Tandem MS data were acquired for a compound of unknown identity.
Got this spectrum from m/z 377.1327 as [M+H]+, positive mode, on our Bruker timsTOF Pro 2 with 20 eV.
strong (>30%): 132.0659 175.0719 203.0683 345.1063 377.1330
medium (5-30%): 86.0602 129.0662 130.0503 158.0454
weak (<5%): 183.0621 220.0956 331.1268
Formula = C16H19F3N2O5
Smiles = COCC(NC(=O)N1CCOC(C(=O)O)C1)c1cccc(C(F)(F)F)c1
